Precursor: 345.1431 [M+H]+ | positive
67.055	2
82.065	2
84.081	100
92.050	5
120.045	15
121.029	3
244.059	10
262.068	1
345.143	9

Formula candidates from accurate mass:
C16H19F3N2O3 (+3.0 ppm), C18H20N2O5 (-4.1 ppm), C10H21FN4O8 (+4.3 ppm), C11H26ClN4O4P (-6.4 ppm), C16H25FN2OS2 (-9.9 ppm); 71 CHNOPSFCl formulas within 10 ppm
Top-ranked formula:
C16H19F3N2O3
Peaks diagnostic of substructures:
84.081 = tetrahydropyridinium (piperidine type)
Structure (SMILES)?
O=C(CCC(F)(F)F)Nc1ccc(C(=O)OC2CCNCC2)cc1
Instrument:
Bruker timsTOF Pro 2
Collision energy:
stepped 20/40/60 eV
CCS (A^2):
191.9
